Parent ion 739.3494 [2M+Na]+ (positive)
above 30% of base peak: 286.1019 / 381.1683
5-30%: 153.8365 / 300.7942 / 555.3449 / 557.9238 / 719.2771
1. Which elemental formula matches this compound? C19H23FN4O2
2. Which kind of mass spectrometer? Bruker timsTOF Pro 2
3. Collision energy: 40 eV
4. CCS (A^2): 263.3
